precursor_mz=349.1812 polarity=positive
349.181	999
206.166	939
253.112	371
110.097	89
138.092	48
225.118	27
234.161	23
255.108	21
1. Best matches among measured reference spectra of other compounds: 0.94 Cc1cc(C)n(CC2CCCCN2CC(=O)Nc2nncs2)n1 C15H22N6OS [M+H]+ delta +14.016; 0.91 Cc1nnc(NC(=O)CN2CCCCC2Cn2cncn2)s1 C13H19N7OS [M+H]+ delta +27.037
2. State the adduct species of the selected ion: [M+H]+
3. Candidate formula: C16H24N6OS
4. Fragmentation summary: 253.112 C11H17N4OS+; 206.166 C12H20N3+; 138.092 C8H12NO+; 110.097 C7H12N+
5. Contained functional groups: amide, tertiary amine, piperidine, pyrazole
6. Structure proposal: Cc1cc(C)n(CC2CCCCN2CC(=O)Nc2nnc(C)s2)n1
7. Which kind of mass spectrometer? Bruker timsTOF Pro 2
8. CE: 20 eV
9. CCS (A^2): 183.6
